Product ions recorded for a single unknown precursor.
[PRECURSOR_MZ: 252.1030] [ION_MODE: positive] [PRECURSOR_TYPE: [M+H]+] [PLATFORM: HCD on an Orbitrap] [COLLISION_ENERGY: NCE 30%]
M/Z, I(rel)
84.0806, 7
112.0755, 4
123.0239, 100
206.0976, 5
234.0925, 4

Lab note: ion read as [M+H]+, so M = 252.1030 - 1.0073 = 251.0957 Da.
Tolerance 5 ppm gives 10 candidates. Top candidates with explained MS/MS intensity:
C13H14FNO3 -0.2 ppm, 100%
C6H14FN7OS -2.9 ppm, 12%
C8H15ClFN5O +3.2 ppm, 12%
C10H15F2NO4 -4.7 ppm, 12%
The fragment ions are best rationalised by C13H14FNO3 (delta -0.2 ppm, RDBE 7).
Fragments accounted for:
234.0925 C13H13FNO2+, loss of water (H2O)
206.0976 C12H13FNO+, loss of formic acid (or H2O + CO) (CH2O2)
123.0239 C7H4FO+, loss of C6H11NO2
112.0755 C6H10NO+, loss of C7H5FO2
84.0806 C5H10N+, loss of C8H5FO3; tetrahydropyridinium (piperidine type)
Q: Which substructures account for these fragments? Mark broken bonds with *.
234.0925 *C(=O)C1CCCN(C(=O)c2ccc(F)cc2)C1
206.0976 *C1CCCN(C(=O)c2ccc(F)cc2)C1
123.0239 *C(=O)c1ccc(F)cc1
84.0806 *C1CCCN(*)C1
We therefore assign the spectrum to O=C(O)C1CCCN(C(=O)c2ccc(F)cc2)C1, a compound of formula C13H14FNO3.
